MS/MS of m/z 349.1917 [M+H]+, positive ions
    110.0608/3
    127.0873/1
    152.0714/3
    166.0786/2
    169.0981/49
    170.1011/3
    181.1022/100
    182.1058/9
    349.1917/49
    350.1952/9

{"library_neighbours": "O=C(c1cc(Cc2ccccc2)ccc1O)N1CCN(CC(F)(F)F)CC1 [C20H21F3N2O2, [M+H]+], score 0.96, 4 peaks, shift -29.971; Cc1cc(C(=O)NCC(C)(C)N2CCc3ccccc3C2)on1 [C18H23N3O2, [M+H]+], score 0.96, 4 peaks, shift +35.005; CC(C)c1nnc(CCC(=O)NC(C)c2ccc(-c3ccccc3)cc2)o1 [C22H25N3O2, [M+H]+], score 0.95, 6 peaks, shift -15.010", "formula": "C22H24N2O2", "groups": "amide; benzene ring", "name": "3-(3,5-dimethyl-1,2-oxazol-4-yl)-N-(1,2-diphenylethyl)propanamide", "smiles": "Cc1noc(C)c1CCC(=O)NC(Cc1ccccc1)c1ccccc1", "instrument": "Bruker timsTOF Pro 2", "collision_energy": "20 eV", "ccs": "182.9"}
